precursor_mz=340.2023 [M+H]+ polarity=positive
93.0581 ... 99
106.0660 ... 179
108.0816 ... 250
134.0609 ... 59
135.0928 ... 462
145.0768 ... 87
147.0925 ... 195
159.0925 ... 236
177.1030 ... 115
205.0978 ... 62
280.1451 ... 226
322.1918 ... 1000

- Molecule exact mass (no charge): 339.1947
- What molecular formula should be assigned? C20H25N3O2
- Neutral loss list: H2O (water) to 322.1918
- Give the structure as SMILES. CC(=O)Nc1ccc(C)cc1NCC(=O)N(c1ccccc1)C(C)C
- Instrument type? Bruker timsTOF Pro 2
- CE: 20/40/60 eV combined
- CCS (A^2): 184.2
